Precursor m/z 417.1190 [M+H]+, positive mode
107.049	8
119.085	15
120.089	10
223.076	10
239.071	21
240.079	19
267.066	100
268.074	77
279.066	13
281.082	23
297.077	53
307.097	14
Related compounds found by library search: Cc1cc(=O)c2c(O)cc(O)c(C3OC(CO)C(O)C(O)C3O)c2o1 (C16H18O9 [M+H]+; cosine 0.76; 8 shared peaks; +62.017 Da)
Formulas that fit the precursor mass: C11H21FN6O8S (-2.0 ppm), C21H20O9 (+2.4 ppm), C15H24ClF6O2P (+2.5 ppm), C14H24Cl2F2N6S (-2.7 ppm), C12H22F5N2O6P (-4.4 ppm); 113 CHNOPSFCl formulas within 5 ppm
From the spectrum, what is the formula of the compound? C21H20O9
What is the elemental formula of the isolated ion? C21H21O9+
Annotate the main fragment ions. 297.077 C17H13O5+; 281.082 C17H13O4+; 279.066 C17H11O4+; 268.074 C16H12O4+; 267.066 C16H11O4+; 240.079 C15H12O3+; 239.071 C15H11O3+; 223.076 C15H11O2+
NP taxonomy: Shikimates and Phenylpropanoids / Isoflavonoids / Isoflavones
Compound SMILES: O=c1c(-c2ccc(O)cc2)coc2c(C3OC(CO)C(O)C(O)C3O)c(O)ccc12
Name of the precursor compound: Puerarin
What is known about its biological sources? Pueraria montana, Pueraria tuberosa, Pueraria edulis, Pueraria calycina
Instrument: Orbitrap ID-X
Collision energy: NCE 60
